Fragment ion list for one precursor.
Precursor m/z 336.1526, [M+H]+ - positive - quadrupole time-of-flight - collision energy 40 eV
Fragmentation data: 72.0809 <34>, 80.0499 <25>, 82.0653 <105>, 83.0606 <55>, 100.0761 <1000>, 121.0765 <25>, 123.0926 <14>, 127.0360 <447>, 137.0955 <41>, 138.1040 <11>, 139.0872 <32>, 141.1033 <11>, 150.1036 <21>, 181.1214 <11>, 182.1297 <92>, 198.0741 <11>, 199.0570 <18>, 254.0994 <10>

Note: [M+H]+ assumed; M = 336.1526 - 1.0073 = 335.1453 Da.
Taking C17H19F2N3O2 from the 45 candidates at 10 ppm (+2.4 ppm error, RDBE 9).
The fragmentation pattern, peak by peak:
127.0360 C7H5F2+, loss of C10H15N3O2
100.0761 C5H10NO+, loss of C12H10F2N2O; methylene-morpholinium
83.0606 C4H7N2+, loss of C13H13F2NO2
82.0653 C5H8N+, loss of C12H12F2N2O2
72.0809 C4H10N+, loss of C13H10F2N2O2
Solution: 2-(2,5-difluorophenyl)-1-[2-methyl-2-(1-methyl-1H-pyrazol-4-yl)morpholin-4-yl]ethan-1-one (C17H19F2N3O2), SMILES N1(C(=O)Cc2cc(F)ccc2F)CCOC(C)(c2cnn(C)c2)C1.
